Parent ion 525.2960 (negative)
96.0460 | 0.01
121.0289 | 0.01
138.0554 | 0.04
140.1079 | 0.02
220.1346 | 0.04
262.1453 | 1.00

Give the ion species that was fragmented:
[2M-H]-
MolecularFormula:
C15H21NO3
Which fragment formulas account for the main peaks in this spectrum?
262.1453 C15H20NO3-; 220.1346 C13H18NO2-; 138.0554 C7H8NO2-
rdbe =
6
Give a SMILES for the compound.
O=C(CC1CCCCC1)NCc1cc(O)cc(O)c1
Instrument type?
Bruker timsTOF Pro 2
Which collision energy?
stepped 20/40/60 eV
Collision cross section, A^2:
226.8
